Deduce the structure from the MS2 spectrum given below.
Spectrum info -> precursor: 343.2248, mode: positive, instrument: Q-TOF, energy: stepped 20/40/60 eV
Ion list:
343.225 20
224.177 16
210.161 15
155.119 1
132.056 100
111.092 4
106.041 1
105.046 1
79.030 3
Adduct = [M+H]+
Precursor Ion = C18H27N6O+
Formula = C18H26N6O
Rdbe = 9
Groups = amide, tertiary amine, pyrrolidine, imidazole
Smiles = O=C(CN1CCCN(Cc2cnc3cnccn23)CC1)N1CCCC1
